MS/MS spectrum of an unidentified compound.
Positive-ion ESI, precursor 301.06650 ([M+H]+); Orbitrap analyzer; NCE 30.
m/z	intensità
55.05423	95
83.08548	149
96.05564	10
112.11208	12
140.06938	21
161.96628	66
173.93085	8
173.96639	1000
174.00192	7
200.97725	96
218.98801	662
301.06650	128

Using [M+H]+, the arithmetic 301.06650 - 1.0073 gives 300.0592 Da for M.
Elemental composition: C11H17BrN4O, +2.2 ppm, RDBE 5.
Key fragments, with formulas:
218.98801 C5H8BrN4O+, loss of C6H10
200.97725 C5H6BrN4+, loss of C6H12O
173.96639 C4H5BrN3+, loss of C7H13NO
161.96628 C3H5BrN3+, loss of C8H13NO
83.08548 C6H11+, loss of C5H7BrN4O
55.05423 C4H7+, loss of C7H11BrN4O
Which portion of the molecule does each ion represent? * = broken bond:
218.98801 *NC(=O)Cn1cc(Br)c(N)n1
173.96639 *Cn1cc(Br)c(N)n1
161.96628 *n1cc(Br)c(N)n1
83.08548 *C1CCCCC1
ID: Nc1nn(CC(=O)NC2CCCCC2)cc1Br  FORMULA: C11H17BrN4O
